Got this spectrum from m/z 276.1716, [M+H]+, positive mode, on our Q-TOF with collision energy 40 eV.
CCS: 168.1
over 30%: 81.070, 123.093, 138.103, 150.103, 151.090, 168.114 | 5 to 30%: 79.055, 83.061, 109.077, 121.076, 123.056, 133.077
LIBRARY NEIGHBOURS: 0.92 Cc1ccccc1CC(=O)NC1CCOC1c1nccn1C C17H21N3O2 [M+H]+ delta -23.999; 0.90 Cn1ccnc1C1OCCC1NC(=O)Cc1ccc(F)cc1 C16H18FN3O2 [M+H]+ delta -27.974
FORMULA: C15H21N3O2
SMILES: n1(C)ccnc1C1OCCC1NC(=O)C1CC1C1CC1
